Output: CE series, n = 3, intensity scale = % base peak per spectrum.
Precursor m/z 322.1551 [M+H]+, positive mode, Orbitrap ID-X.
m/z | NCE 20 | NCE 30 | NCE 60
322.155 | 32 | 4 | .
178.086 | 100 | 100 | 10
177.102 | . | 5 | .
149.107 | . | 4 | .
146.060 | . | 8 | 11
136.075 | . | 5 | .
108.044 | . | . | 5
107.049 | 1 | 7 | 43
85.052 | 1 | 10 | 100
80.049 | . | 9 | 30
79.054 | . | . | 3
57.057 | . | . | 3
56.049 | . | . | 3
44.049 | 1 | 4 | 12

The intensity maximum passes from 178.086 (C10H12NO2+) at low energy to 85.052 (C4H7NO+) at high energy.
Major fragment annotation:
178.086 C10H12NO2+; 146.060 C9H8NO+; 107.049 C7H7O+; 85.052 C4H7NO+; 80.049 C5H6N+; 44.049 C2H6N+
So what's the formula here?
C19H19N3O2
2D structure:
O=C(COc1ccccc1)NCCn1cc(-c2ccccc2)cn1
